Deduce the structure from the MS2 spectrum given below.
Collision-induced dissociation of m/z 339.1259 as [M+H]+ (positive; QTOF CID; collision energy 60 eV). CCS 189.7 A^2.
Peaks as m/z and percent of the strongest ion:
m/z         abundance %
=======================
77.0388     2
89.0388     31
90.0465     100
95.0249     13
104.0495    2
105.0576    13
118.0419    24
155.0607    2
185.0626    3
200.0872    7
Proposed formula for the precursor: C18H16FN4O2+
Identify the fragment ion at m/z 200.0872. C13H11FN+
Which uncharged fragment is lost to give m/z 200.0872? C5H5N3O2
So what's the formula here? C18H15FN4O2
What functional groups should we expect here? amide, benzene ring, pyrazole, aryl fluoride
Suggested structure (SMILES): O=C(Nc1ccc(F)cc1)c1ccc(CNC(=O)c2cc[nH]n2)cc1
